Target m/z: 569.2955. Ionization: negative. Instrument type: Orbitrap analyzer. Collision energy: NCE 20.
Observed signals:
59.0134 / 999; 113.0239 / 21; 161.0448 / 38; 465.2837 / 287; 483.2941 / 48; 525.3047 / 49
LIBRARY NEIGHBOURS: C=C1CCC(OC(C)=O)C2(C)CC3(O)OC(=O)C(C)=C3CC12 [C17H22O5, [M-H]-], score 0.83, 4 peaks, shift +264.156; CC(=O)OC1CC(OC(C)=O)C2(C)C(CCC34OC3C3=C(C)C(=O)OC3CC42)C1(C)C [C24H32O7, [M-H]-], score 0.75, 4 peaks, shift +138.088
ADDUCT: [M-H]-
FORMULA: C29H46O11
FRAGMENTS: 525.3047 C28H45O9-; 465.2837 C26H41O7-; 59.0134 C2H3O2-
GROUPS: carboxylic acid; ester; alcohol; glycoside
SMILES: OC1CCC2(C)C(CCC(C)=CCOC(=O)CC(=O)O)C(=C)C(OC3OC(CO)C(O)C(O)C3O)CC2C1(C)C
